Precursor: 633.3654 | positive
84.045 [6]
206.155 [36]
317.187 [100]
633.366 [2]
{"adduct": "[2M+H]+", "formula": "C18H24N2O3", "smiles": "COc1ccccc1CC1CCN(C(=O)C2CCC(=O)N2)CC1", "instrument": "Bruker timsTOF Pro 2", "collision_energy": "stepped 20/40/60 eV", "ccs": "244.6"}
